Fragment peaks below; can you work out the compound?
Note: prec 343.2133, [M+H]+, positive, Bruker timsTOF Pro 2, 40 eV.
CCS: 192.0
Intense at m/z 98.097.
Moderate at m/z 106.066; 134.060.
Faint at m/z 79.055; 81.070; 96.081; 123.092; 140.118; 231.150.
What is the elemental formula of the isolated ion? C19H27N4O2+
Fragmentation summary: 134.060 C8H8NO+; 106.066 C7H8N+; 98.097 C6H12N+
Assignment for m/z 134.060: C8H8NO+
Proposed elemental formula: C19H26N4O2
What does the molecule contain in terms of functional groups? amide, pyridine
Proposed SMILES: Cc1ccc(CC(=O)N2CCCCCC2c2noc(C(C)C)n2)cn1
